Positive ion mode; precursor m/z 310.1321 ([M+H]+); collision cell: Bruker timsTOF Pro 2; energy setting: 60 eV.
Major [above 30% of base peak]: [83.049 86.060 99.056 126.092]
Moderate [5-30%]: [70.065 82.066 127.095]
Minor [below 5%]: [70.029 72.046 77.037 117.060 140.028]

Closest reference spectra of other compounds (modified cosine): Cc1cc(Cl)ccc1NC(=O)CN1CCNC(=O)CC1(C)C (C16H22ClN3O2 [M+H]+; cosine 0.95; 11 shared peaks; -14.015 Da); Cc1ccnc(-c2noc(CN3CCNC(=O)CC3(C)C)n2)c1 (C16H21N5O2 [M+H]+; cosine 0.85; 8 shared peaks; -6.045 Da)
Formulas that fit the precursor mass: C8H19F4N5OS (+0.6 ppm), C15H20ClN3O2 (+1.4 ppm), C13H16F5N3 (-5.2 ppm), C10H20FN5O3S (-7.3 ppm), C16H23NOS2 (+8.8 ppm); 33 CHNOPSFCl formulas within 10 ppm
So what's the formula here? C15H20ClN3O2
Which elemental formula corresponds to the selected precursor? C15H21ClN3O2+
Assign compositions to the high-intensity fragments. 126.092 C7H12NO+; 86.060 C4H8NO+; 83.049 C5H7O+
SMILES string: CC1(C)CC(=O)NCCN1CC(=O)Nc1cccc(Cl)c1
Best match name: N-(3-chlorophenyl)-2-(7,7-dimethyl-5-oxo-1,4-diazepan-1-yl)acetamide
